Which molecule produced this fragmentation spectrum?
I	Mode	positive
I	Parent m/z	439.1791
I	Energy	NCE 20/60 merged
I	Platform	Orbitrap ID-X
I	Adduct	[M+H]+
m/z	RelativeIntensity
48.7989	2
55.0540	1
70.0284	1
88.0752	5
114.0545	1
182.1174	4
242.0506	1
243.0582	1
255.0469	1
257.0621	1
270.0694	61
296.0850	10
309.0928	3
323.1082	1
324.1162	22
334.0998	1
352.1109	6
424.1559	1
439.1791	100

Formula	C23H26N4O3S
Smiles	c1(OC)ccc(-c2ccc3nc(N4CCC(C(=O)N5CCOCC5)CC4)sc3n2)cc1
Name	4-{1-[5-(4-METHOXYPHENYL)-[1,3]THIAZOLO[5,4-B]PYRIDIN-2-YL]PIPERIDINE-4-CARBONYL}MORPHOLINE
